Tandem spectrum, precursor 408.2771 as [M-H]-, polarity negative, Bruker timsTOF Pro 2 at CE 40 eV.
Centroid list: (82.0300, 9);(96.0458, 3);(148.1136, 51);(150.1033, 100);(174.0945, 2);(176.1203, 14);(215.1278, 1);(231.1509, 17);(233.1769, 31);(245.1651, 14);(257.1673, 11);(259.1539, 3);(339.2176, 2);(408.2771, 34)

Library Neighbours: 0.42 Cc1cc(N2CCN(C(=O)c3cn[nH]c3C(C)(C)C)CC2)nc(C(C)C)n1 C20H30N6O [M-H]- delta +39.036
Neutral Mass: 409.2842
Candidate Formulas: C16H37ClFN9 (-0.2 ppm), C24H35N5O (+0.5 ppm), C21H44FNOS2 (-1.1 ppm), C16H39N7O3S (+2.1 ppm), C27H39NS (+9.9 ppm); 25 CHNOPSFCl formulas within 10 ppm
Formula: C24H35N5O
Precursor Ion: C24H34N5O-
Smiles: Cc1cc(N2CCN(CC(=O)Nc3c(C)cccc3C(C)C)CC2)nc(C(C)C)n1
